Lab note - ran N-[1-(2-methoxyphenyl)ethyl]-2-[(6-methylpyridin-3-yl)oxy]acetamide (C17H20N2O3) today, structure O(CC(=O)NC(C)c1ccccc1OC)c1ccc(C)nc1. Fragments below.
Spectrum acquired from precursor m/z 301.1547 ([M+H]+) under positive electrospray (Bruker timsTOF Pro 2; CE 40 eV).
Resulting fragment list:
#m/e,norm. int.
110.0610,100.0
135.0814,35.6
105.0707,12.5
122.0608,2.7
150.0563,2.7
79.0545,2.2
CCS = 170.4
